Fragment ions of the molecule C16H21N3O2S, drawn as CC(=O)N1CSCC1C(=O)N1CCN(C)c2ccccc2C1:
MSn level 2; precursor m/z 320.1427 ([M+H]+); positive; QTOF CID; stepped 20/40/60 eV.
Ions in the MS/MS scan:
88.0217:1.00 = C3H6NS+
130.0327:0.31 = C5H8NOS+
131.0733:0.07 = C9H9N+
132.0804:0.06 = C9H10N+
134.0967:0.08 = C9H12N+
146.0956:0.23 = C10H12N+
148.1126:0.07 = C10H14N+
158.0278:0.31 = C6H8NO2S+
163.1239:0.36 = C10H15N2+
201.0705:0.12
278.1327:0.06 = C14H20N3OS+
320.1436:0.46 = C16H22N3O2S+
Ion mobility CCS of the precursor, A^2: 168.6
